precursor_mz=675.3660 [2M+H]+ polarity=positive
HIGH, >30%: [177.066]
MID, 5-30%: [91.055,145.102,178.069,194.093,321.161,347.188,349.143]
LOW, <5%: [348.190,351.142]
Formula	C20H23N3O2
Rdbe	11
Smiles	NC(=O)c1cccc(CNC(=O)NC(c2ccccc2)C2CCC2)c1
Instrument	Bruker timsTOF Pro 2
Collision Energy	40 eV
Ccs	250.4
